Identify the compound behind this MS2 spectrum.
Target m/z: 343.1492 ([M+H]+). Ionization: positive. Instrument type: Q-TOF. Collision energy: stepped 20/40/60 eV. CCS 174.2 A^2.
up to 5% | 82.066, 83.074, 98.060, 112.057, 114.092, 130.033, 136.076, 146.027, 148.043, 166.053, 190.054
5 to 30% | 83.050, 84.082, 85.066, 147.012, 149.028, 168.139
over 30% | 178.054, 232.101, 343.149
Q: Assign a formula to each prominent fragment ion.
232.101 C10H18NO3S+; 178.054 C6H12NO3S+; 149.028 C5H9O3S+; 147.012 C5H7O3S+; 85.066 C5H9O+; 84.082 C5H10N+; 83.050 C5H7O+; 82.066 C5H8N+
Looking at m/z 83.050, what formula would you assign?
C5H7O+
Neutral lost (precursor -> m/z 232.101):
C6H6FN
Suggest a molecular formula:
C16H23FN2O3S
Rings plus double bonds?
6
Canonical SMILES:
O=S(=O)(CC1CCCO1)N1CCC(Nc2ccccc2F)CC1
